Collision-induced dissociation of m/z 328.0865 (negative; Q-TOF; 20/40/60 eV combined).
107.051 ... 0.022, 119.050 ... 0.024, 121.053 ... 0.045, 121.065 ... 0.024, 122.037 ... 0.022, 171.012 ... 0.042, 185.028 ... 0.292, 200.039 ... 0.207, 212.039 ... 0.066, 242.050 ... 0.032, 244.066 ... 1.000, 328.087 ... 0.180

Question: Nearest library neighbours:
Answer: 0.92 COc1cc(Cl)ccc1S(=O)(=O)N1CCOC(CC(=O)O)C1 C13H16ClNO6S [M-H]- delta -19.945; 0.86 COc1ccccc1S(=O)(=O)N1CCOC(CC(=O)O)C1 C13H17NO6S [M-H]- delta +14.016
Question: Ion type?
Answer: [M-H]-
Question: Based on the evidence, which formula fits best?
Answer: C14H19NO6S
Question: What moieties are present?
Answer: carboxylic acid; methoxy; sulfonamide; benzene ring; morpholine
Question: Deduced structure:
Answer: C1C(CC(=O)O)OCCN1S(=O)(=O)c1cc(C)ccc1OC
Question: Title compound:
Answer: 2-[4-(2-methoxy-5-methylbenzenesulfonyl)morpholin-2-yl]acetic acid
